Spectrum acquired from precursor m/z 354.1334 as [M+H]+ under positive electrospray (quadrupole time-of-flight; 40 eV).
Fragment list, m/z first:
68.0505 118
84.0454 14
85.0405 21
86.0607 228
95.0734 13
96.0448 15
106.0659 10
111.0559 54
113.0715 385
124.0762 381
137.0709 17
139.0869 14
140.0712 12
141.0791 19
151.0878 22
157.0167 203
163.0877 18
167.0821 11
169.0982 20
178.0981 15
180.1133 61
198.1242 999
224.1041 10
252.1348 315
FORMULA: C15H20ClN5O3
SMILES: CCn1cc(OC2CN(C(=O)CCn3cc(Cl)cn3)CC2O)cn1
NAME: 3-(4-chloro-1H-pyrazol-1-yl)-1-[(3R,4R)-3-[(1-ethyl-1H-pyrazol-4-yl)oxy]-4-hydroxypyrrolidin-1-yl]propan-1-one
